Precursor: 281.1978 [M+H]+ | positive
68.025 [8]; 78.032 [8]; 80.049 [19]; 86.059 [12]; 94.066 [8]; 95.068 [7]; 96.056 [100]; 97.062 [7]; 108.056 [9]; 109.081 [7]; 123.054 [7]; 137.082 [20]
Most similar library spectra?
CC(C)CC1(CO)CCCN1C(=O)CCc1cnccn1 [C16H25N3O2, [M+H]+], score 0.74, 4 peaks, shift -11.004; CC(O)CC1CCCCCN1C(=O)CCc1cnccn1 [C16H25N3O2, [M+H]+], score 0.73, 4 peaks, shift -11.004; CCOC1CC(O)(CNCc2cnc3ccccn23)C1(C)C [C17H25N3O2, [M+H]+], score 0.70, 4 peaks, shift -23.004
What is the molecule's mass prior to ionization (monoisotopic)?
280.1899
Candidate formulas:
C14H24N4O2 (+2.1 ppm), C12H29N2O3P (-3.8 ppm), C13H29ClN2O2 (-4.4 ppm), C13H28O6 (+6.9 ppm), C11H28N4O2S (-9.9 ppm); 7 CHNOPSFCl formulas within 10 ppm
Which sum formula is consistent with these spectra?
C14H24N4O2
Annotate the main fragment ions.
137.082 C6H9N4+, 108.056 C5H6N3+, 96.056 C4H6N3+, 86.059 C4H8NO+, 80.049 C5H6N+
Contained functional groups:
alcohol, methoxy, tertiary amine
In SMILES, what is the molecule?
C1(n2nnc3c2CN(CC(O)COC)CC3)CC(C)C1
Instrument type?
Bruker timsTOF Pro 2
Energy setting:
60 eV
CCS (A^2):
170.5
